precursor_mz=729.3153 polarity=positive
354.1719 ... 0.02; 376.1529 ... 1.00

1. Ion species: [2M+Na]+
2. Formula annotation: C21H23NO4
3. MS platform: Bruker timsTOF Pro 2
4. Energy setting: 40 eV
5. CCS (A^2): 249.0
